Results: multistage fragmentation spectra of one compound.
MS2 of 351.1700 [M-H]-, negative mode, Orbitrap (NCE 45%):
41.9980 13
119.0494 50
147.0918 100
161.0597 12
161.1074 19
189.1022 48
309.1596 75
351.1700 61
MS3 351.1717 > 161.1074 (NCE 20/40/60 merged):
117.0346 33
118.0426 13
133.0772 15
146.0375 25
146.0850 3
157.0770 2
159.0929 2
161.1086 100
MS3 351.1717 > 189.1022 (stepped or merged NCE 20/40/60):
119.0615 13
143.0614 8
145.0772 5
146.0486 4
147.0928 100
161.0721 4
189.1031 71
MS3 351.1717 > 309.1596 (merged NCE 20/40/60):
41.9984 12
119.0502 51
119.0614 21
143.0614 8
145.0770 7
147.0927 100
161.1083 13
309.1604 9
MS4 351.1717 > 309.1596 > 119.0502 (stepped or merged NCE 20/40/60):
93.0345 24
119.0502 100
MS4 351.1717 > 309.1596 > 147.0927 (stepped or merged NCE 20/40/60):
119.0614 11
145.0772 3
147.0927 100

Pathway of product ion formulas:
C21H23N2O3- -(C11H10O3)-> C10H13N2-
C21H23N2O3- -(C10H10O2)-> C11H13N2O-
C21H23N2O3- -(C2H2O)-> C19H21N2O2- -(C11H14N2O)-> C8H7O-
C21H23N2O3- -(C2H2O)-> C19H21N2O2- -(C10H10O2)-> C9H11N2-
Formula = C21H24N2O3
Smiles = COc1ccc(CCC(=O)Nc2ccc3c(c2)N(C(C)=O)CCC3)cc1
